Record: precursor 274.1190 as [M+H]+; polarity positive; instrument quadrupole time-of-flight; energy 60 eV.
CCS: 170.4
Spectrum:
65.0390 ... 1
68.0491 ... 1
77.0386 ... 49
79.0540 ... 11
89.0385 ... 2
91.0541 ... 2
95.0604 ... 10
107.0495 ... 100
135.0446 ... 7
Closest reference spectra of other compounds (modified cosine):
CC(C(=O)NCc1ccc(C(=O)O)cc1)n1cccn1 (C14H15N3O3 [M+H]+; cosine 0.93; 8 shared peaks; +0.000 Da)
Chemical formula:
C14H15N3O3
Which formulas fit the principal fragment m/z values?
107.0495 C7H7O+, 79.0540 C6H7+, 77.0386 C6H5+
Report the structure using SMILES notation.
Cc1cnn(CC(=O)NCc2ccc(C(=O)O)cc2)c1
